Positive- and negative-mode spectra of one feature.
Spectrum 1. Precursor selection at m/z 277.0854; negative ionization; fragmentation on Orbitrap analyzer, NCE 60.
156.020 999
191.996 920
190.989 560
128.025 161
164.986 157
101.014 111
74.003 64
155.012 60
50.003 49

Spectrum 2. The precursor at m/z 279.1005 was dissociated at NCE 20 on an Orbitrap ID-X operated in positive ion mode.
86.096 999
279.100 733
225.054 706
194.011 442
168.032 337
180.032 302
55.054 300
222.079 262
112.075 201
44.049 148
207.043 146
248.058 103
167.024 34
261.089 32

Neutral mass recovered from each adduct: 278.0927 from 277.0854 as [M-H]-; 278.0932 from 279.1005 as [M+H]+.
From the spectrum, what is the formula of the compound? C13H15ClN4O. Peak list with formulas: from the [M+H]+ precursor, 225.054 C9H10ClN4O+, 194.011 C8H5ClN3O+, 168.032 C7H7ClN3+, 86.096 C5H12N+, 55.054 C4H7+. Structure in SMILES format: c1(NC(=O)N(C)CC2CC2)ccc(Cl)c2cn[nH]c12.
